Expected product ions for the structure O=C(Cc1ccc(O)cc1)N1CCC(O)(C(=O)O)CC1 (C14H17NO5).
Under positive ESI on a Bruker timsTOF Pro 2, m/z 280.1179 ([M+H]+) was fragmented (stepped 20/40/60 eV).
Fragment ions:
77.039 13
79.055 3
82.066 7
99.045 4
100.076 4
107.050 100
110.061 15
128.072 12
146.082 93
280.119 73
